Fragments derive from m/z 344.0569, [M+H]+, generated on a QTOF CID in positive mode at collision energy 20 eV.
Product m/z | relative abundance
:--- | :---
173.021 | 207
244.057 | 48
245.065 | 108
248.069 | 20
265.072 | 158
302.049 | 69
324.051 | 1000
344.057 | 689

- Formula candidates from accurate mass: C9H18Cl2F3N3OS (-1.0 ppm), C15H12F3NO3S (+1.8 ppm), C9H14FN3O8S (+3.1 ppm), C12H20Cl2NO4P (-3.1 ppm), C8H15ClF4N3O3P (+6.0 ppm); 107 CHNOPSFCl formulas within 10 ppm
- Elemental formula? C15H12F3NO3S
- What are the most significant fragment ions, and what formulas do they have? 324.051 C15H12F2NO3S+; 265.072 C14H10F3NO+; 173.021 C8H4F3O+
- Identify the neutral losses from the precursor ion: FH (hydrogen fluoride) to 324.051
- Structure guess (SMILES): CS(=O)(=O)c1ccc(NC(=O)c2cccc(C(F)(F)F)c2)cc1
